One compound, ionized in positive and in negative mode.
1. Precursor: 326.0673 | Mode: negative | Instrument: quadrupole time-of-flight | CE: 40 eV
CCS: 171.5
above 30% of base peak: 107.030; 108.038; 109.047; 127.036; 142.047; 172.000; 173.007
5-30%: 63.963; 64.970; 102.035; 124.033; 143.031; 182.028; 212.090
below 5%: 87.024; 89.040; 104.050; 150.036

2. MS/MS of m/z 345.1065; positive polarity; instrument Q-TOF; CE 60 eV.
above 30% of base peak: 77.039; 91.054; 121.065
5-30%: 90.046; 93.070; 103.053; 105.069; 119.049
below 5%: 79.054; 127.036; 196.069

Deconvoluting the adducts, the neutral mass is 327.0746 from 326.0673 as [M-H]-, 327.0727 from 345.1065 as [M+NH4]+.
Question: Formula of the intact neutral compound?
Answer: C15H15F2NO3S
Question: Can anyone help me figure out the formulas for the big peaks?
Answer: from the [M+NH4]+ precursor, 121.065 C8H9O+; 103.053 C8H7+; 93.070 C7H9+; 91.054 C7H7+; 77.039 C6H5+
Question: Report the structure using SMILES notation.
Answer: Fc1cc(S(=O)(=O)NCc2cccc(CO)c2)c(F)cc1C
